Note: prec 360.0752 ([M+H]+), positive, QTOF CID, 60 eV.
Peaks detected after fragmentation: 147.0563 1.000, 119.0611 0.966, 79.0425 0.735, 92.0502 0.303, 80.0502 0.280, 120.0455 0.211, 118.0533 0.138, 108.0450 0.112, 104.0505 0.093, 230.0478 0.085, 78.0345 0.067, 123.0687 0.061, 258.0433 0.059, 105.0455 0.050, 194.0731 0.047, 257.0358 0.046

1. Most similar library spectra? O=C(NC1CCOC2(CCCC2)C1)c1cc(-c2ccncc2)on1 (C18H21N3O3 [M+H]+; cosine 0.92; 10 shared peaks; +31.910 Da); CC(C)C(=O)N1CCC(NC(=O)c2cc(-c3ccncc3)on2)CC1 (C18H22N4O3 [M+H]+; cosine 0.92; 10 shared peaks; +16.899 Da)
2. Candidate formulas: C12H11F2N5O6 (+0.5 ppm), C17H14ClN3O4 (+1.8 ppm), C10H16F2N3O7P (-4.1 ppm); 119 CHNOPSFCl formulas within 10 ppm
3. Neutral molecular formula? C17H14ClN3O4
4. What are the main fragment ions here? 119.0611 C7H7N2+; 80.0502 C5H6N+; 79.0425 C5H5N+
5. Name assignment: N-(5-chloro-2,4-dimethoxyphenyl)-5-(pyridin-4-yl)-1,2-oxazole-3-carboxamide
6. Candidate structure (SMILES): COc1cc(OC)c(NC(=O)c2cc(-c3ccncc3)on2)cc1Cl
